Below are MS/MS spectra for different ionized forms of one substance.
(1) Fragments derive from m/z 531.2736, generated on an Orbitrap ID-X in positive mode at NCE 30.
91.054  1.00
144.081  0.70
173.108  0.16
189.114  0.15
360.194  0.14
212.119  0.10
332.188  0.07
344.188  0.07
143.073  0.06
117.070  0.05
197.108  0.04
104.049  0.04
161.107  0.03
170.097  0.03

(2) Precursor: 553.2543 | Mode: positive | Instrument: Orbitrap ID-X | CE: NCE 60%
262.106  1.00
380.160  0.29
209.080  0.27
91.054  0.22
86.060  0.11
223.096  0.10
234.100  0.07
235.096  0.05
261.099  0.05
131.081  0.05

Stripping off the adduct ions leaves 530.2663 from 531.2736 as [M+H]+, 530.2651 from 553.2543 as [M+Na]+.
Formula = C30H30N10
Fragments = from the [M+H]+ precursor, 360.194 C20H22N7+; 189.114 C10H13N4+; 91.054 C7H7+
Smiles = c1ccc(Cn2cc(CN(Cc3cn(Cc4ccccc4)nn3)Cc3cn(Cc4ccccc4)nn3)nn2)cc1
